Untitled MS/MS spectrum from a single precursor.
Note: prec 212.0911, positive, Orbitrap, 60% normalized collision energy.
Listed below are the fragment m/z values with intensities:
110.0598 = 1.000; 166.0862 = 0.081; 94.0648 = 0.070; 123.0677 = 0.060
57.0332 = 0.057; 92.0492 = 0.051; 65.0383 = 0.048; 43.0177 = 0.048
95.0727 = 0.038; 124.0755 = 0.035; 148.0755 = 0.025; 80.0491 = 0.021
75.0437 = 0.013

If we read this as [M+H]+, the neutral should be 212.0911 - 1.0073 = 211.0838 Da.
Formula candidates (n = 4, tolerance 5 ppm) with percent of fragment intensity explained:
C8H15F2NOS -2.0 ppm, 9%
C10H13NO4 -3.0 ppm, 100%
C11H14FNS +3.4 ppm, 15%
m/z 110.0598 unexplained by C11H14FNS; explained by C10H13NO4 as C6H8NO+.
Fragments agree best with C10H13NO4, which has 5 rings plus double bonds and a -3.0 ppm error.
The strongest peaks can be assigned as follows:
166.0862 C9H12NO2+, loss of formic acid (or H2O + CO) (CH2O2)
123.0677 C7H9NO+, loss of C3H5O3
110.0598 C6H8NO+, loss of C4H6O3
94.0648 C6H8N+, loss of C4H6O4
92.0492 C6H6N+, loss of C4H8O4
57.0332 C3H5O+, loss of C7H9NO3
43.0177 C2H3O+, loss of C8H11NO3
Annotation: O=c1cccc(C)n1CC(C)(O)C(=O)O, C10H13NO4
